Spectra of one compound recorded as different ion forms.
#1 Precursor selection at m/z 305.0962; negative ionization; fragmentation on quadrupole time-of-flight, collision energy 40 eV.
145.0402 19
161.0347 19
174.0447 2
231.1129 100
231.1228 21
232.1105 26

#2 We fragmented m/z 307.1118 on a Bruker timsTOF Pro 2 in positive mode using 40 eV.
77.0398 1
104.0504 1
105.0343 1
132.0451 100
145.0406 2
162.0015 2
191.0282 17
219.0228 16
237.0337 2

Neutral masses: 306.1035 from 305.0962 as [M-H]-, 306.1045 from 307.1118 as [M+H]+.
{"formula": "C15H18N2O3S", "fragments": "from the [M+H]+ precursor, 219.0228 C10H7N2O2S+, 191.0282 C9H7N2OS+", "smiles": "CC(C)CCn1c(SCC(=O)O)nc2ccccc2c1=O", "name": "2-{[3-(3-methylbutyl)-4-oxo-3,4-dihydroquinazolin-2-yl]sulfanyl}acetic acid"}
